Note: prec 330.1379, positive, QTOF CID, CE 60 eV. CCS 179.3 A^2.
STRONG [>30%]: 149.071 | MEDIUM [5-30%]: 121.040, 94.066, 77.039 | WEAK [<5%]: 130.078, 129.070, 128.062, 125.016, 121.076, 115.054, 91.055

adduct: [M+H]+
formula: C18H20ClN3O
smiles: O=C(c1[nH]nc2c1CCCC2)N1CCCC1c1cccc(Cl)c1
